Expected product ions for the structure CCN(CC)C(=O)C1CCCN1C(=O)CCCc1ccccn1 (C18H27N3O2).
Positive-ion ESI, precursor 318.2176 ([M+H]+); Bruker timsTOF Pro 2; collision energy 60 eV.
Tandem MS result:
120.081 (100, C8H10N+), 92.050 (17, C6H6N+), 148.076 (10, C9H10NO+)
